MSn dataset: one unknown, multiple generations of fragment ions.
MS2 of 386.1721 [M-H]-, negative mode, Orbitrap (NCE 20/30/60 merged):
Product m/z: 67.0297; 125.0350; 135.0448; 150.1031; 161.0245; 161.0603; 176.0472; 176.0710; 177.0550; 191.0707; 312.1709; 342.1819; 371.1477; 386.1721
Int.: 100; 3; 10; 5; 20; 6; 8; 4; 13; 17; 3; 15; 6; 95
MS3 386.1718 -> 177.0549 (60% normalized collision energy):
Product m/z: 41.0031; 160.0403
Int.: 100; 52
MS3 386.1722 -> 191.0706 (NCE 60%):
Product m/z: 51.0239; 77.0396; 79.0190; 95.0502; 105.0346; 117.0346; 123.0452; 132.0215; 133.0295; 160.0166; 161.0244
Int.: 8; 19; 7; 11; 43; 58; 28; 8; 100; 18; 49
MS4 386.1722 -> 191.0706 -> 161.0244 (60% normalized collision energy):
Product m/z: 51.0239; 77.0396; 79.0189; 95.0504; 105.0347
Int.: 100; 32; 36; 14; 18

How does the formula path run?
C20H24N3O5- -(C10H15N3O2)-> C10H9O3-
C20H24N3O5- -(C9H13N3O2)-> C11H11O3- -(C2H6)-> C9H5O3-
1. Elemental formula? C20H25N3O5
2. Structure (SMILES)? COc1cccc(CCC(=O)N2CCC(n3cc(C(=O)O)cn3)CC2)c1OC
